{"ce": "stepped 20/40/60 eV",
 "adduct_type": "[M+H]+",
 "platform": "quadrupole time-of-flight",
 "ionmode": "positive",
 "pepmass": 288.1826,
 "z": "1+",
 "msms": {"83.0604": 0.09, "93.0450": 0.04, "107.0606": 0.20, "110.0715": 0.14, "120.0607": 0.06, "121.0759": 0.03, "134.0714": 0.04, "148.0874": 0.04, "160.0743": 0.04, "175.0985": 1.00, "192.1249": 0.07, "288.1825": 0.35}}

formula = C15H21N5O
smiles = Cn1ccnc1C(NC(=O)CC1CCC1)c1nccn1C
